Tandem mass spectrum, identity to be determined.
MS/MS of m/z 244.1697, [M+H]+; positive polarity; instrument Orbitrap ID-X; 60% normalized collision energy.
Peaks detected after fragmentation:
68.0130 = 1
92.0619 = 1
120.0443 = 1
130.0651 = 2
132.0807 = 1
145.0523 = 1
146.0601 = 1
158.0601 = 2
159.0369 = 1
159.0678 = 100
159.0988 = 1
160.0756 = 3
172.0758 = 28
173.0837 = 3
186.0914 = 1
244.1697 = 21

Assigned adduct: [M+H]+. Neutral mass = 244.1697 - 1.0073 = 243.1624 Da.
3 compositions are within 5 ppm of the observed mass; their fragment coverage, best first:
C16H21NO +0.4 ppm, 99%
C6H19F2N7O +2.1 ppm, 23%
C13H22FNO2 -4.3 ppm, 1%
On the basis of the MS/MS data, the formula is C16H21NO (+0.4 ppm; 7 rings and double bonds).
Taking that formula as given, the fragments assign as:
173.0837 C11H11NO+, loss of C5H11
172.0758 C11H10NO+, loss of C5H12
159.0678 C10H9NO+, loss of C6H13
Chemical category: Organoheterocyclic compounds / Quinolines and derivatives
What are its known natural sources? Ruta graveolens, Pseudomonas aeruginosa
Identity: 2-heptylquinolin-4(1H)-one, C16H21NO, structure CCCCCCCc1cc(=O)c2ccccc2[nH]1.
